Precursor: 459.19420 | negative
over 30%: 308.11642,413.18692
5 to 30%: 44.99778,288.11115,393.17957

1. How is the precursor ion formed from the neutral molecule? [M+HCOO]-
2. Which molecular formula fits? C23H27FN2O4
3. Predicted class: Benzoic acids and derivatives
4. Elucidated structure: CC(=O)Nc1c(F)cc(C(=O)NC2CCC(O)CC2)cc1OC(C)c1ccccc1
5. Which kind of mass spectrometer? Orbitrap ID-X
6. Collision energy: NCE 20
